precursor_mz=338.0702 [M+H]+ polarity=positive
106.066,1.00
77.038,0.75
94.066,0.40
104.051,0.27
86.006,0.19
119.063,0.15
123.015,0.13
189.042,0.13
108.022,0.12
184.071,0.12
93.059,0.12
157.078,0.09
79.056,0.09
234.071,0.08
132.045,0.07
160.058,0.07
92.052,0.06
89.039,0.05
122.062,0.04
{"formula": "C15H15NO6S", "fragments": "123.015 C6H5NS+; 106.066 C7H8N+; 104.051 C7H6N+; 94.066 C6H8N+; 77.038 C6H5+", "smiles": "COc1ccc(O)c(S(=O)(=O)Nc2cccc(CC(=O)O)c2)c1", "instrument": "Bruker timsTOF Pro 2", "collision_energy": "60 eV"}
